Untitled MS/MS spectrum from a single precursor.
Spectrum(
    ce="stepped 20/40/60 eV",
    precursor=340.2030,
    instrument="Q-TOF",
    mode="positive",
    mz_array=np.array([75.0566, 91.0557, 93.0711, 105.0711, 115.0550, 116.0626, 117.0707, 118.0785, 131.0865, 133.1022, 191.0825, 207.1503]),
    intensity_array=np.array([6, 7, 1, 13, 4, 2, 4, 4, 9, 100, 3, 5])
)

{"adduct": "[M+H]+", "formula": "C20H25N3O2", "groups": "amide, urea, benzene ring", "smiles": "Cc1ccc(C)c(C(C)NC(=O)CNC(=O)NCc2ccccc2)c1"}
